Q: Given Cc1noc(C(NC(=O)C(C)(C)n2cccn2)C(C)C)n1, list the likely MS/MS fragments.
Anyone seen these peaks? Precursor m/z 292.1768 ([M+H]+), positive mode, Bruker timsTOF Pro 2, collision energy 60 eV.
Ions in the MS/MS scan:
67.0549 ... 5
69.0452 ... 100
70.0651 ... 3
81.0449 ... 2
82.0660 ... 2
93.0699 ... 4
95.0858 ... 32
97.0889 ... 3
109.0763 ... 57
112.1123 ... 40
Collision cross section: 167.7
